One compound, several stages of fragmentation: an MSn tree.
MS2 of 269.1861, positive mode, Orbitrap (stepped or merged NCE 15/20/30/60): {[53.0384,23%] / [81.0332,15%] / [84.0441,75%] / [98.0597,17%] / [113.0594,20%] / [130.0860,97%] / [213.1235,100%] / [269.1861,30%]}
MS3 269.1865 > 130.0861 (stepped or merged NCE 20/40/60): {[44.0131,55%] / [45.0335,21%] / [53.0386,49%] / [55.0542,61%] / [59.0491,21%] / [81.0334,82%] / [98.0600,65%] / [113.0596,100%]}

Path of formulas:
C14H25N2O3+ -(C8H13NO)-> C6H12NO2+
adduct	[M+H]+
formula	C14H24N2O3
smiles	COCC1(C(=O)NC2CC(=O)N(C(C)(C)C)C2)CC1
